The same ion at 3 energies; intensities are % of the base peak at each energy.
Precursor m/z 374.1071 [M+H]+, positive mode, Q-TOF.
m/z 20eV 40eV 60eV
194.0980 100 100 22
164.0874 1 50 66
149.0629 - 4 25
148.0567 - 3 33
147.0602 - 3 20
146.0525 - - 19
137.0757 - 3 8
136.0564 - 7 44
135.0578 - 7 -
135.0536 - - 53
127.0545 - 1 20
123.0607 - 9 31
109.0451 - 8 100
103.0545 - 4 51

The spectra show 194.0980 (C11H13FNO+) as the strongest signal at low energy, with 109.0451 (C7H6F+) taking its place at high energy.
Question: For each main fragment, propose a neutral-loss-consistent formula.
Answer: 194.0980 C11H13FNO+, 164.0874 C10H11FN+, 149.0629 C9H8FN+, 148.0567 C9H7FN+, 147.0602 C10H8F+, 146.0525 C10H7F+, 136.0564 C8H7FN+, 127.0545 C10H7+
Question: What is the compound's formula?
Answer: C19H17ClFN3O2
Question: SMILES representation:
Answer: Fc1cccc(C2CN(Cc3nc(-c4cccc(Cl)c4)no3)CCO2)c1
